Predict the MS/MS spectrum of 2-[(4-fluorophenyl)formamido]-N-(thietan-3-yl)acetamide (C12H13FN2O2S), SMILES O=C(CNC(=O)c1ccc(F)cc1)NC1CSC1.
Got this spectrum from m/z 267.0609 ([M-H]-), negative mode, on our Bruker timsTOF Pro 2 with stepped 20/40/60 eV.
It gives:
138.036 100 C7H5FNO-
233.073 50 C12H10FN2O2-
221.073 43 C11H10FN2O2-
178.031 25 C9H5FNO2-
267.061 23 C12H12FN2O2S-
95.030 18 C6H4F-
134.041 12 C8H5FN-
154.997 8
190.068 8
152.052 6 C8H7FNO-
177.047 6 C9H6FN2O-
195.057 5 C9H8FN2O2-
CCS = 161.0
